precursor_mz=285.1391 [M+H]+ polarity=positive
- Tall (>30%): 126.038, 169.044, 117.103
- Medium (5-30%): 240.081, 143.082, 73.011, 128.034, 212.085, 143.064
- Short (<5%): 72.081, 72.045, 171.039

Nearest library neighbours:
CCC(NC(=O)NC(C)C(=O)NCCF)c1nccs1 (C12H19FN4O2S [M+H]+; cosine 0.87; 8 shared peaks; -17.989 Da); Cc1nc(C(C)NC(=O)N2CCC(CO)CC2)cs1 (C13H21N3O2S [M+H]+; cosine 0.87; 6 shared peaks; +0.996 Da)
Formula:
C12H20N4O2S
MS2 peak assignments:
240.081 C10H14N3O2S+, 212.085 C9H14N3OS+, 169.044 C7H9N2OS+, 143.082 C6H11N2O2+, 143.064 C6H11N2S+, 126.038 C6H8NS+, 117.103 C5H13N2O+, 72.081 C4H10N+
Unsaturation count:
5
Structure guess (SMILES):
Cc1csc(C(C)NC(=O)NC(C)C(=O)N(C)C)n1
Which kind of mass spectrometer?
Bruker timsTOF Pro 2
Energy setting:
20/40/60 eV combined
CCS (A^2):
161.4
